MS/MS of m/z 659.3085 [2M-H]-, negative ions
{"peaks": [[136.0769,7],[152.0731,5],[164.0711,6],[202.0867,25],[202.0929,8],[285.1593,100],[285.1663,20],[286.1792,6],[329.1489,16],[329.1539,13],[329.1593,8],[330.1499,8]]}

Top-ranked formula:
C18H22N2O4
Precursor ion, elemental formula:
C36H43N4O8-
Formula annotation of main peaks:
329.1489 C18H21N2O4-; 285.1593 C17H21N2O2-; 202.0867 C12H12NO2-; 164.0711 C9H10NO2-; 152.0731 C8H10NO2-; 136.0769 C8H10NO-
Resolved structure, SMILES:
CC(NC(=O)C1CC(=O)N(CC2CC2)C1)(C(=O)O)c1ccccc1
Which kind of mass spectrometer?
Bruker timsTOF Pro 2
Collision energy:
stepped 20/40/60 eV
Collision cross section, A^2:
259.9
